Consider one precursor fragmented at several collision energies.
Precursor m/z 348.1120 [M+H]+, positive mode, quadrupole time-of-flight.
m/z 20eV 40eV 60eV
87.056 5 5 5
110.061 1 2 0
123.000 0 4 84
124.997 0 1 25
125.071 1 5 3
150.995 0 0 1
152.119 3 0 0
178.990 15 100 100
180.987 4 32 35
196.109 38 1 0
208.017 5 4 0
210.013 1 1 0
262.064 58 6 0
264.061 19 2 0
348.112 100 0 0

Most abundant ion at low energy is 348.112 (C17H19ClN3O3+); at high energy it is 178.990 (C9H4ClO2+).
Q: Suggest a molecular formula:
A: C17H18ClN3O3
Q: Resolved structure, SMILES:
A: O=C(c1cc2cc(Cl)ccc2o1)N1CCC(N2CCNC2=O)CC1
Q: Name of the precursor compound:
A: 1-[1-(5-chloro-1-benzofuran-2-carbonyl)piperidin-4-yl]imidazolidin-2-one
